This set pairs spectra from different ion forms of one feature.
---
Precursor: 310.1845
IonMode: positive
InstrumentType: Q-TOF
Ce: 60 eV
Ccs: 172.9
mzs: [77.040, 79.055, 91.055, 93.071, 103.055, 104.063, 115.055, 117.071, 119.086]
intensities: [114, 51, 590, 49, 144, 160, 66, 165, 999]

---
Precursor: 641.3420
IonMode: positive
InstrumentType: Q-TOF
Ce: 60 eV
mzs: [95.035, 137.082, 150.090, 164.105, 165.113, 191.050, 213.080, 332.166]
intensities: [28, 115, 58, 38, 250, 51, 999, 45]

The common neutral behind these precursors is 309.1772 from 310.1845 as [M+H]+; 309.1764 from 641.3420 as [2M+Na]+.
1. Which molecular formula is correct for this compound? C17H27NO2S
2. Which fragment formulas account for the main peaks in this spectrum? from the [2M+Na]+ precursor, 332.166 C17H27NNaO2S+; 213.080 C8H16NNaO2S+; 191.050 C9H12NaOS+; 164.105 C8H15NNaO+; 150.090 C7H13NNaO+
3. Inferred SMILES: CCC(C)(C)NC(=O)C(C)S(=O)Cc1cc(C)ccc1C
